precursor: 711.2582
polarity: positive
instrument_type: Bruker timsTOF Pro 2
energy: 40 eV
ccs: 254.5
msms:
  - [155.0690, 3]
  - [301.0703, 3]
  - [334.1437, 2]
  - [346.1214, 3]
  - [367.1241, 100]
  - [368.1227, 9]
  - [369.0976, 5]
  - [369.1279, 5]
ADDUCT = [2M+Na]+
FORMULA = C16H19F3N2O3
SMILES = N1(C(=O)c2ccc(C(F)(F)F)cn2)CCOC2CCC(OC)CC21
